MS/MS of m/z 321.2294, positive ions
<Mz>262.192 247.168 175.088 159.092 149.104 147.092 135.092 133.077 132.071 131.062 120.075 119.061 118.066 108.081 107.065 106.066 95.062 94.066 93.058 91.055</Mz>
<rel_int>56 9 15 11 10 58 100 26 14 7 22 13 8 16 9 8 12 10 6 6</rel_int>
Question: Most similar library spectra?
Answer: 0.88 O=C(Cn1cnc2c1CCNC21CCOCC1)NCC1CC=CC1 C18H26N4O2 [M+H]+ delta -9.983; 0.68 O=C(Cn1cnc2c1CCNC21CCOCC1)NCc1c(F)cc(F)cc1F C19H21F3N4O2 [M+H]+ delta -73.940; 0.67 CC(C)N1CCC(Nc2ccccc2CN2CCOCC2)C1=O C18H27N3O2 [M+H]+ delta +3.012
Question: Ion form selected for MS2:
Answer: [M+H]+
Question: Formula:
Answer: C17H28N4O2
Question: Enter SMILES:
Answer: O=C(CN1CCc2nc[nH]c2C12CCOCC2)NCC(C)(C)C
Question: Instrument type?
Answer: Bruker timsTOF Pro 2
Question: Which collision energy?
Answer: 60 eV
Question: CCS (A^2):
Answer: 186.0
